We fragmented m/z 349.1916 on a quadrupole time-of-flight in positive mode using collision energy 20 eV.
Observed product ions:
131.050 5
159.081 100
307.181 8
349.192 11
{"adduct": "[M+H]+", "candidate_formulas": "C22H24N2O2 (+1.6 ppm), C14H25F5N2O2 (+2.0 ppm), C11H27ClF2N6O2 (-2.5 ppm), C20H29O3P (-3.2 ppm), C19H28N2O2S (-8.1 ppm); 42 CHNOPSFCl formulas within 10 ppm", "formula": "C22H24N2O2", "fragments": "307.181 C20H23N2O+, 159.081 C11H11O+, 131.050 C9H7O+", "neutral_losses": "C2H2O (ketene) to 307.181", "smiles": "CC(=O)N1CCCN(C(=O)c2ccc(C3CCC3)cc2)c2ccccc21"}
